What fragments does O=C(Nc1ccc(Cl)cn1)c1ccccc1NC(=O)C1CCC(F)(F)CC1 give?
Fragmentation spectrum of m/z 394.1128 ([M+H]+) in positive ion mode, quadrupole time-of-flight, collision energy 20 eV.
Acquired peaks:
MZ:
266.0990, 129.0221, 246.0927, 394.1128, 376.1024
rel_int:
1.00, 0.29, 0.20, 0.04, 0.03
